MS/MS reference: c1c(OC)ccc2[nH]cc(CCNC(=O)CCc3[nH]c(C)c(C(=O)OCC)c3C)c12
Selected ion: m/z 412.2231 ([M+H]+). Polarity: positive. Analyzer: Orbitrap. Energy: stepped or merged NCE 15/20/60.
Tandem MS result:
> 55.0176 2.9 <C3H3O+>,
> 108.0803 3.1 <C7H10N+>,
> 134.0596 44.6 <C8H8NO+>,
> 143.0725 2.2 <C10H9N+>,
> 148.0753 3.3 <C9H10NO+>,
> 150.0911 4.1 <C9H12NO+>,
> 152.0702 24.4 <C8H10NO2+>,
> 159.0675 7.0 <C10H9NO+>,
> 174.0911 23.3 <C11H12NO+>,
> 176.0704 24.2 <C10H10NO2+>,
> 180.1017 16.2 <C10H14NO2+>,
> 222.1122 4.0 <C12H16NO3+>,
> 366.1805 100.0 <C21H24N3O3+>,
> 412.2226 10.3 <C23H30N3O4+>
